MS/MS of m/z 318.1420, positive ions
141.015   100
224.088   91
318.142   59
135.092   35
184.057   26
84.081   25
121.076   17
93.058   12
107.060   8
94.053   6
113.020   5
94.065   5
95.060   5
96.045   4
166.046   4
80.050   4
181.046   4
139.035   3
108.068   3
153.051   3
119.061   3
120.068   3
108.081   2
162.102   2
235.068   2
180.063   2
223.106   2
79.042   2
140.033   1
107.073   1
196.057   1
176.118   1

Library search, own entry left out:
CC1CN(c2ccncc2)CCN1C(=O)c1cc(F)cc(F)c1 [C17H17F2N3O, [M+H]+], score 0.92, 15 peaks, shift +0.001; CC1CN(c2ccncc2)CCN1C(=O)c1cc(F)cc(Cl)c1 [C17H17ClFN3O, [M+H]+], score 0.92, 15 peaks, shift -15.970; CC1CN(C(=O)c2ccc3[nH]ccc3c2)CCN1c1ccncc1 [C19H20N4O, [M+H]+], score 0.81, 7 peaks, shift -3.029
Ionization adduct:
[M+H]+
Molecular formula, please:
C17H17F2N3O
Identify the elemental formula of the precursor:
C17H18F2N3O+
Identity:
1-(3,4-difluorobenzoyl)-2-methyl-4-(pyridin-4-yl)piperazine
Give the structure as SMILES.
CC1CN(c2ccncc2)CCN1C(=O)c1ccc(F)c(F)c1
Instrument:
Bruker timsTOF Pro 2
Energy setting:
40 eV
CCS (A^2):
175.9
